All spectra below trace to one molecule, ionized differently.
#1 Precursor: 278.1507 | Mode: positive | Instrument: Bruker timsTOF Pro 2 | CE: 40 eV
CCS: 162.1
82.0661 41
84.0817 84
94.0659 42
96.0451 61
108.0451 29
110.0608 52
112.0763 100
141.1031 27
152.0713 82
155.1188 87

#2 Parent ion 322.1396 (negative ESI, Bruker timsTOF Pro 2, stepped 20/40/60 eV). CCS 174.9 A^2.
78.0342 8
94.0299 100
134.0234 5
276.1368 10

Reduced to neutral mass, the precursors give 277.1434 from 278.1507 as [M+H]+, 277.1414 from 322.1396 as [M+HCOO]-.
1. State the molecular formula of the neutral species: C14H19N3O3
2. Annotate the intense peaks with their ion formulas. from the [M+HCOO]- precursor, 276.1368 C14H18N3O3-, 134.0234 C7H4NO2-, 94.0299 C5H4NO-, 78.0342 C5H4N-
3. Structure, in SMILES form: CNC(=O)C1CCCN(C(=O)COc2cccnc2)C1
4. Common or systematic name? N-methyl-1-[2-(pyridin-3-yloxy)acetyl]piperidine-3-carboxamide
